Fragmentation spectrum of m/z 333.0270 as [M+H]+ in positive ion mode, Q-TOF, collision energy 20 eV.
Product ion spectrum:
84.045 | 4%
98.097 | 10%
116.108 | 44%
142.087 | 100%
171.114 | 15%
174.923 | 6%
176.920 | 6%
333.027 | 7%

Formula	C12H17BrN2O2S
Groups	urea, morpholine, thiophene, aryl bromide
Smiles	CC1CN(C(=O)NCc2cc(Br)cs2)CC(C)O1
